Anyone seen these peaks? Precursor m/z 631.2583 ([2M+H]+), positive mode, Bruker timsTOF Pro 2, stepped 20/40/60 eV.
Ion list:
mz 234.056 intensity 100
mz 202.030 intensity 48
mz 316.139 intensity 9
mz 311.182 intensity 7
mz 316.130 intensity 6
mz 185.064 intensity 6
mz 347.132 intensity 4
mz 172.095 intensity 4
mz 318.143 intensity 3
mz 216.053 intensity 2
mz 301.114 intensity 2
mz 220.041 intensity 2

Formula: C13H21N3O4S
Smiles: CCN(C1CCCCC1)S(=O)(=O)c1cc(C(=O)OC)n[nH]1
